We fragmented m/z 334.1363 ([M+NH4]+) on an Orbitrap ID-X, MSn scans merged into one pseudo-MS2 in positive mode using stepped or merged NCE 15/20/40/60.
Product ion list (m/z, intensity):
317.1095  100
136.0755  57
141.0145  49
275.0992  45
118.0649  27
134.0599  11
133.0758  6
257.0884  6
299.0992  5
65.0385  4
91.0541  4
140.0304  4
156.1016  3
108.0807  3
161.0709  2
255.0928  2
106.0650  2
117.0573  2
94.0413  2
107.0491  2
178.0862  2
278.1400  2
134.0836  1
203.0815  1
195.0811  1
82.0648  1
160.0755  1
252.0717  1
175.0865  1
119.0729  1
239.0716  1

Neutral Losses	H3N (ammonia from the adduct) to 317.1095
Formula	C17H14F2N2O2
Smiles	CC(=O)N1CCc2ccc(NC(=O)c3c(F)cccc3F)cc21
